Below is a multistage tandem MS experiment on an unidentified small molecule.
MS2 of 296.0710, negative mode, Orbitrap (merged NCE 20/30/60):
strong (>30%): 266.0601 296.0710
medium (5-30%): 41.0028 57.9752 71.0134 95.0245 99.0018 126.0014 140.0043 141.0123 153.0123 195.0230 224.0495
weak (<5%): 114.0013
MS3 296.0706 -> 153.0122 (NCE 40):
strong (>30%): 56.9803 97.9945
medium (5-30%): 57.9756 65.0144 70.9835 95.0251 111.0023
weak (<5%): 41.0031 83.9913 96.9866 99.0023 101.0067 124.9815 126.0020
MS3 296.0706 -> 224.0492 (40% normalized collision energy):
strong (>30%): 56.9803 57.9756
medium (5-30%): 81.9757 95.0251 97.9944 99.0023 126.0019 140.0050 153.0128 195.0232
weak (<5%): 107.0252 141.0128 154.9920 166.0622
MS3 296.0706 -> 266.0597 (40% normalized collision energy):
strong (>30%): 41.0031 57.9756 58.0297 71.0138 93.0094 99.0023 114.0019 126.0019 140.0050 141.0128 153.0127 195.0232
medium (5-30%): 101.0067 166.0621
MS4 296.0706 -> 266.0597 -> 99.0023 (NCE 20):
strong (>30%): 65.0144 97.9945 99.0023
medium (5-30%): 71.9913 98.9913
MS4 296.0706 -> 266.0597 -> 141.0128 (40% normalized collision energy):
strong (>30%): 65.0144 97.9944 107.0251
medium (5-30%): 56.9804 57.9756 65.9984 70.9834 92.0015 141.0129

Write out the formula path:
C12H14N3O4S- -(C6H9NO3)-> C6H5N2OS-
C12H14N3O4S- -(C3H4O2)-> C9H10N3O2S-
C12H14N3O4S- -(CH2O)-> C11H12N3O3S- -(C8H9NO3)-> C3H3N2S-
C12H14N3O4S- -(CH2O)-> C11H12N3O3S- -(C6H7NO2)-> C5H5N2OS-
{"adduct": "[M-H]-", "formula": "C12H15N3O4S", "smiles": "CC(=O)N1CC(C(=O)Nc2ncc(C3(O)COC3)s2)C1"}
